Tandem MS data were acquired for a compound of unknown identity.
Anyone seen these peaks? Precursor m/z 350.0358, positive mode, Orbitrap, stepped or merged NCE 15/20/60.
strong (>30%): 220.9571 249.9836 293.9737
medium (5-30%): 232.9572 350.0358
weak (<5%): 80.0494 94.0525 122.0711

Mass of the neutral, [M+H]+ basis: 350.0358 - 1.0073 = 349.0285 Da
Elemental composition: C11H16IN3O2, -0.6 ppm, RDBE 5.
So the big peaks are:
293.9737 C7H9IN3O2+, loss of butene (C4H8)
249.9836 C6H9IN3+, loss of a Boc group, as isobutene + CO2 (C5H8O2)
232.9572 C6H6IN2+, loss of C5H11NO2
220.9571 C5H6IN2+, loss of C6H11NO2
94.0525 C5H6N2+, loss of C6H11INO2
For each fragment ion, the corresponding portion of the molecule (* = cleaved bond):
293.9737 *OC(=O)N1CCc2nc(I)[nH]c2C1
249.9836 *N1CCc2nc(I)[nH]c2C1
232.9572 *CCc1nc(I)[nH]c1C*
These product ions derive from CC(C)(C)OC(=O)N1CCc2nc(I)[nH]c2C1, molecular formula C11H16IN3O2.
